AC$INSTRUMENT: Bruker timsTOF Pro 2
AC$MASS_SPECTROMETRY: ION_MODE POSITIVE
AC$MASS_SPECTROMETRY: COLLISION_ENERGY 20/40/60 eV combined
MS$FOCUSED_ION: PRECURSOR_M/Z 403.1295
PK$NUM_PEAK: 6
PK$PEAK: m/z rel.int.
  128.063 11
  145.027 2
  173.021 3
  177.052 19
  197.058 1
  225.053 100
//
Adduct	[M+H]+
Formula	C18H21F3N2O3S
Smiles	C1CC(NCc2ccc(-c3ccc(C(F)(F)F)cc3)o2)CN(S(C)(=O)=O)C1
